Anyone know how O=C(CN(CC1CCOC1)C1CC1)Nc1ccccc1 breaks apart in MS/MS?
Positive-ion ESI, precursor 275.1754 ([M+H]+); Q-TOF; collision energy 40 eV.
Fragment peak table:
72.0812 129 C4H10N+
77.0388 35 C6H5+
79.0547 26 C6H7+
83.0498 29 C5H7O+
84.0810 166 C5H10N+
106.0660 999 C7H8N+
